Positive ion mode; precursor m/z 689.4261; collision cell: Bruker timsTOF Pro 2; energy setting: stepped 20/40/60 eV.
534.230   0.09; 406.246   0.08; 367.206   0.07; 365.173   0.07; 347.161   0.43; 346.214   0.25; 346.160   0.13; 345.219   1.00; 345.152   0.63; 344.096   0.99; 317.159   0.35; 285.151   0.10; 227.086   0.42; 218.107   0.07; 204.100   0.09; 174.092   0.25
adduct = [2M+H]+
formula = C20H28N2O3
rdbe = 8
smiles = C=C(C)C1OCCC1CNC(=O)N1CCCC1c1ccccc1OC
